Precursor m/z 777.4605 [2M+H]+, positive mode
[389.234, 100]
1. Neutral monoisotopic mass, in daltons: 388.2263
2. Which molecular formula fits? C24H28N4O
3. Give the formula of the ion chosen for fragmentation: C48H57N8O2+
4. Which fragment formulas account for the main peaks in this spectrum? 389.234 C24H29N4O+
5. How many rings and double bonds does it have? 13
6. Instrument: Bruker timsTOF Pro 2
7. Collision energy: 20 eV
8. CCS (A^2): 286.2
